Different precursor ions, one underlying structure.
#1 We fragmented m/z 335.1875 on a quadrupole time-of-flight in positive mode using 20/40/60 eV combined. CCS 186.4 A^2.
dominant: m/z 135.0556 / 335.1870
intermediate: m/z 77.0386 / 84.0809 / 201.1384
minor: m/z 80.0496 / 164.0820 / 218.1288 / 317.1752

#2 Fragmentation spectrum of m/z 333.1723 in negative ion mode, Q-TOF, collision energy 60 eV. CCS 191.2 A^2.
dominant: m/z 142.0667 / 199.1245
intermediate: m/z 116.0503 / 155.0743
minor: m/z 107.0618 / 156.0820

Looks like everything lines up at 334.1802 from 335.1875 as [M+H]+; 334.1796 from 333.1723 as [M-H]- neutral.
FORMULA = C20H22N4O
FRAGMENTS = from the [M+H]+ precursor, 218.1288 C12H16N3O+; 201.1384 C13H17N2+; 135.0556 C7H7N2O+; 84.0809 C5H10N+; 77.0386 C6H5+
SMILES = O=C(c1n[nH]c2c1CCC2)N1CCC(c2c[nH]c3ccccc23)CC1
